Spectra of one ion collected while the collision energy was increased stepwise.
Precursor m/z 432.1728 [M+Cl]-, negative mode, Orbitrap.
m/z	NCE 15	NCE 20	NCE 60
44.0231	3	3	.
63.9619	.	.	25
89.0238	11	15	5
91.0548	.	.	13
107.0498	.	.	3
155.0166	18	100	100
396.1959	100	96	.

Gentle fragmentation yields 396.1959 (C19H30N3O4S-) as the main ion, while stronger fragmentation makes 155.0166 (C7H7O2S-) the main ion.
1. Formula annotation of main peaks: 396.1959 C19H30N3O4S-; 155.0166 C7H7O2S-; 91.0548 C7H7-; 63.9619 O2S-
2. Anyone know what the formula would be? C19H31N3O4S
3. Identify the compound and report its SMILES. Cc1ccc(S(=O)(=O)NC(C(=O)NCC2(C)CCN(C)CC2)C(C)O)cc1
